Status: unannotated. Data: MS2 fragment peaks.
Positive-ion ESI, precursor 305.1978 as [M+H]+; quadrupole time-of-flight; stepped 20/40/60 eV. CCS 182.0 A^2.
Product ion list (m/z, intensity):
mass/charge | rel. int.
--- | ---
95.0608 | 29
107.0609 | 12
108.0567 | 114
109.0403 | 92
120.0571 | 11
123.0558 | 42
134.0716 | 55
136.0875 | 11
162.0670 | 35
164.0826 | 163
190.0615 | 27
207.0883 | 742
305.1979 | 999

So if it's [M+H]+, the molecule itself is 305.1978 - 1.0073 = 304.1905 Da.
There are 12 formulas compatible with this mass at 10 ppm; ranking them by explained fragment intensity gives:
C16H24N4O2 +2.0 ppm, 100%
C14H29N2O3P -3.5 ppm, 89%
C15H29ClN2O2 -4.1 ppm, 87%
C11H25ClN8 +4.8 ppm, 86%
C9H21FN10O +7.0 ppm, 81%
Fragment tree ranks C16H24N4O2 first (+2.0 ppm, RDBE 7).
Annotated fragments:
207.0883 C9H11N4O2+, loss of C7H14
164.0826 C8H10N3O+, loss of C8H15NO
162.0670 C8H8N3O+, loss of C8H17NO
134.0716 C7H8N3+, loss of C9H17NO2
109.0403 C5H5N2O+, loss of C11H20N2O
Correct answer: Cc1nc(-c2cnn(C)c2)oc1C(=O)NC(C)(C)C(C)(C)C with formula C16H24N4O2
